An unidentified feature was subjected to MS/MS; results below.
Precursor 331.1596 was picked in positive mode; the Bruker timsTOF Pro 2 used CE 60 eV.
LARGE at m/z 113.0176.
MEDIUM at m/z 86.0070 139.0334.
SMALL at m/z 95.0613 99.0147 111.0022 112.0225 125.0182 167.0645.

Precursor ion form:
[M+H]+
What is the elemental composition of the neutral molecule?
C17H22N4OS
Connectivity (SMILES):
CNC(=O)Cc1ccc(NC2CCN(c3nccs3)CC2)cc1
